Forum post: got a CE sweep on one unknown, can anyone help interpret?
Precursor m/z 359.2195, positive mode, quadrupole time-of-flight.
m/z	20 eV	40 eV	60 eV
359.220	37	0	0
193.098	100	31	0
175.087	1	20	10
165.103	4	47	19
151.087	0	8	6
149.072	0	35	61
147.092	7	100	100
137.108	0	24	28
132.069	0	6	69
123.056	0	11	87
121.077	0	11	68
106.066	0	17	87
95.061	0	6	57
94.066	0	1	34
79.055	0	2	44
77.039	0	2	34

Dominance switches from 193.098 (C10H13N2O2+) to 147.092 (C9H11N2+) across the collision energy range.
Question: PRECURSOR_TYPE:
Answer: [M+H]+
Question: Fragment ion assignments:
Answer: 193.098 C10H13N2O2+, 175.087 C10H11N2O+, 165.103 C9H13N2O+, 149.072 C8H9N2O+, 147.092 C9H11N2+, 137.108 C8H13N2+, 132.069 C8H8N2+, 123.056 C6H7N2O+
Question: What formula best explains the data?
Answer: C18H26N6O2
Question: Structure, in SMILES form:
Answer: Cn1cc(C(=O)N2CCCC(Cn3cncn3)C2)c(C2CCOCC2)n1
Question: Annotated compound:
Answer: 1-[1-methyl-3-(oxan-4-yl)-1H-pyrazole-4-carbonyl]-3-[(1H-1,2,4-triazol-1-yl)methyl]piperidine
